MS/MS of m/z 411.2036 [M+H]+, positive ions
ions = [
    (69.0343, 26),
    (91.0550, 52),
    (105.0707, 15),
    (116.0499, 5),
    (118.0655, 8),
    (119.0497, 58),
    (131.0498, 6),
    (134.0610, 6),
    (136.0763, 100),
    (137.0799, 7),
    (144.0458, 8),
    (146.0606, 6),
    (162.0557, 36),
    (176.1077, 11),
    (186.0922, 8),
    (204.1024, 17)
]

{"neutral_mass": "410.1954", "formula": "C22H26N4O4", "diagnostic_ions": "91.0550 = benzyl/tropylium", "smiles": "CCC1Oc2cc(C(C)NC(=O)NCc3ccc(CC(N)=O)cc3)ccc2NC1=O", "name": "2-{4-[({[1-(2-ethyl-3-oxo-3,4-dihydro-2H-1,4-benzoxazin-7-yl)ethyl]carbamoyl}amino)methyl]phenyl}acetamide", "instrument": "Bruker timsTOF Pro 2", "collision_energy": "60 eV", "ccs": "195.4"}
